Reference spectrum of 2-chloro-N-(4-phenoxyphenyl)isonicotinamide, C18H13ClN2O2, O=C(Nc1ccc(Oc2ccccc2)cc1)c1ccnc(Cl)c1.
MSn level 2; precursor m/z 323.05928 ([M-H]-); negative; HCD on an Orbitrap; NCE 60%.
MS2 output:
(41.99804,31.5)
(111.99539,100.0)
(133.01631,2.7)
(134.02411,59.4)
(154.06512,5.6)
(182.06068,3.2)
(210.05519,17.2)
(246.01935,10.5)
